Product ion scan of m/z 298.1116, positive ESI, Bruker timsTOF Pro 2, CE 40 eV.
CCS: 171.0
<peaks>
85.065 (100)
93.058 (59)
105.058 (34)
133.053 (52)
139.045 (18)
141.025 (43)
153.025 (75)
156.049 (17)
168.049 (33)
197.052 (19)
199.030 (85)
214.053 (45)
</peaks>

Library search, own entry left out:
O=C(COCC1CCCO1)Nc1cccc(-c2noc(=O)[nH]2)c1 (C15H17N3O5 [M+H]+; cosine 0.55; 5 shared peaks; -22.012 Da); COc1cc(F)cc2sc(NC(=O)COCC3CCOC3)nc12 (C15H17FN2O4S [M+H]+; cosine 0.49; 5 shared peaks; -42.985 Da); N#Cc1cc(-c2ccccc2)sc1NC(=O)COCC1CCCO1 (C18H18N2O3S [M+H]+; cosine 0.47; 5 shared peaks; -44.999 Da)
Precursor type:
[M+H]+
Predicted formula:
C14H19NO4S
Molecular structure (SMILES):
CS(=O)c1cccc(NC(=O)COCC2CCCO2)c1
Known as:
N-(3-methanesulfinylphenyl)-2-[(oxolan-2-yl)methoxy]acetamide
